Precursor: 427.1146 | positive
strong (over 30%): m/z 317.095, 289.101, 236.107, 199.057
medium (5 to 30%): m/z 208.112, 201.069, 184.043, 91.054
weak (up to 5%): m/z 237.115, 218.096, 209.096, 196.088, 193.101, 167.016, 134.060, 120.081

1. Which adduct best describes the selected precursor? [M+H]+
2. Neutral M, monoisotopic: 426.1072
3. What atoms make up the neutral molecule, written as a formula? C22H22N2O3S2
4. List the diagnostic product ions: 91.054 = benzyl/tropylium
5. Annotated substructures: amide, sulfonamide, thioether, benzene ring
6. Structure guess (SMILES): NS(=O)(=O)c1ccc(CCNC(=O)C(Sc2ccccc2)c2ccccc2)cc1
7. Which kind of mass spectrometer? Orbitrap ID-X
8. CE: 30% (normalized)
